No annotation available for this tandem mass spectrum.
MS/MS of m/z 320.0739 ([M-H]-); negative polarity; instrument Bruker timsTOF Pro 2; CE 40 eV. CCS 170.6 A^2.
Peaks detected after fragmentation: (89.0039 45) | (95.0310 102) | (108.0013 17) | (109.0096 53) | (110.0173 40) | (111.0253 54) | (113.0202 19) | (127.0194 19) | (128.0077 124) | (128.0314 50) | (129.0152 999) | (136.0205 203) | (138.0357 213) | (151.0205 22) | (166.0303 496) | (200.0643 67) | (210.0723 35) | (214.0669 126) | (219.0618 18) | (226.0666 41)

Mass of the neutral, [M-H]- basis: 320.0739 + 1.0073 = 321.0812 Da
At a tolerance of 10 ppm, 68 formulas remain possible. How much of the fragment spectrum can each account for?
C16H13F2NO4 -0.3 ppm, 99%
C12H12FN7OS +1.1 ppm, 100%
C9H13F2N7O2S -2.4 ppm, 100%
C9H10F3N7O3 +4.5 ppm, 100%
Fragments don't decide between C16H13F2NO4 and C9H10F3N7O3 here. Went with C16H13F2NO4 (-0.3 ppm, RDBE 10).
Fragment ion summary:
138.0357 C7H5FNO-, loss of C9H7FO3
136.0205 C7H3FNO-, loss of C9H9FO3
129.0152 C6H3F2O-, loss of C10H9NO3
128.0077 C6H2F2O-, loss of C10H10NO3
111.0253 C6H4FO-, loss of C10H8FNO3
Substructure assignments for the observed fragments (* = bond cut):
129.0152 *Oc1ccc(F)cc1F
128.0077 *Oc1ccc(F)cc1F
Spectrum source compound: O=C(COc1ccc(F)cc1F)NCc1cccc(C(=O)O)c1, C16H13F2NO4.
